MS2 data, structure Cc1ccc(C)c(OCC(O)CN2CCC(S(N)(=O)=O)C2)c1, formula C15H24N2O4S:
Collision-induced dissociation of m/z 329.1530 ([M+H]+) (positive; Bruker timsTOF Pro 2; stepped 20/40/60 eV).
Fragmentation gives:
strong (>30%): 163.0539 [C5H11N2O2S+] 329.1534 [C15H25N2O4S+]
medium (5-30%): 82.0655 [C5H8N+] 105.0703 [C8H9+] 108.0811 [C7H10N+] 109.0888 [C7H11N+] 161.0966 [C11H13O+] 207.0801 [C7H15N2O3S+]
